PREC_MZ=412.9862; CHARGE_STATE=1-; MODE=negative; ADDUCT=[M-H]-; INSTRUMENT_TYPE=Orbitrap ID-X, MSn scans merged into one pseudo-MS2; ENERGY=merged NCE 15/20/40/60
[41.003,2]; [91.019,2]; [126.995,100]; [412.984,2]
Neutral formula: C16H15ClN2O3S3. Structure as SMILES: CSc1nc2ccc(S(=O)(=O)NCCOc3ccc(Cl)cc3)cc2s1.
